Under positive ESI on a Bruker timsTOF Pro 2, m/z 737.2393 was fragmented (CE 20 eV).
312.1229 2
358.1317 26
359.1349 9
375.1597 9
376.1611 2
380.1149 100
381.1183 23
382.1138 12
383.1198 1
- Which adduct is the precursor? [2M+Na]+
- What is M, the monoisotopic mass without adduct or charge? 357.1246
- Which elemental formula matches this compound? C16H23NO6S
